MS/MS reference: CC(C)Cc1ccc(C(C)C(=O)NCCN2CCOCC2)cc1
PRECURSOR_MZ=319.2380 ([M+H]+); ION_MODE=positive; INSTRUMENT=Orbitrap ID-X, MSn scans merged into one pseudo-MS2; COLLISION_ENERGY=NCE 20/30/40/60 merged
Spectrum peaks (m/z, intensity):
41.0386 | 14 <C3H5+>
43.0542 | 12 <C3H7+>
57.0698 | 9 <C4H9+>
65.0385 | 8 <C5H5+>
72.0443 | 7 <C3H6NO+>
77.0385 | 5 <C6H5+>
91.0541 | 27 <C7H7+>
103.0541 | 6 <C8H7+>
104.0619 | 5 <C8H8+>
105.0698 | 13 <C8H9+>
117.0698 | 20 <C9H9+>
118.0776 | 6 <C9H10+>
119.0854 | 29 <C9H11+>
161.1324 | 47 <C12H17+>
232.1696 | 100 <C15H22NO+>
319.2373 | 11 <C19H31N2O2+>
